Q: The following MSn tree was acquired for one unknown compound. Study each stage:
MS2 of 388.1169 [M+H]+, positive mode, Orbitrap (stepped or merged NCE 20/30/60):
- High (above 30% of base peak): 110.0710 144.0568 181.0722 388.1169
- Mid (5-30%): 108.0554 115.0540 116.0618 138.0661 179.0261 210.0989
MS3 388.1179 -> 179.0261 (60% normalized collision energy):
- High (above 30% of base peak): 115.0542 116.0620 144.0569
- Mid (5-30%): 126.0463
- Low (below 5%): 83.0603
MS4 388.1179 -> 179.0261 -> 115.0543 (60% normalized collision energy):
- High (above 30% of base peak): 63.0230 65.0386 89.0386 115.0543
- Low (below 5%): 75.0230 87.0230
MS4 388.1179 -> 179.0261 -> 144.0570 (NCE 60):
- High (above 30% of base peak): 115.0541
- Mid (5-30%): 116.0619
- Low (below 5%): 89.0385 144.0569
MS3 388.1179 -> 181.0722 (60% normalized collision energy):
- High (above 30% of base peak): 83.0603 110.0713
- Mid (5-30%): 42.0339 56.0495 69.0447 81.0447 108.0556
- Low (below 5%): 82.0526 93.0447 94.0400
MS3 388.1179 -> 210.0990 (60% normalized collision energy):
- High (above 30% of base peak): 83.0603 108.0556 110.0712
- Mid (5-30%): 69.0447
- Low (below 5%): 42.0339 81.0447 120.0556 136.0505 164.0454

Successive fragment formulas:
C18H19ClN5O3+ -(C8H11N5O2)-> C10H8ClO+ -(CHClO)-> C9H7+
C18H19ClN5O3+ -(C8H11N5O2)-> C10H8ClO+ -(Cl)-> C10H8O+
C18H19ClN5O3+ -(C11H10ClNO)-> C7H9N4O2+
C18H19ClN5O3+ -(C10H7ClO)-> C8H12N5O2+
1. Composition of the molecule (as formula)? C18H18ClN5O3
2. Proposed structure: Cn1ccnc1C1(CNC(=O)C2CC2c2ccc(Cl)cc2)NC(=O)NC1=O
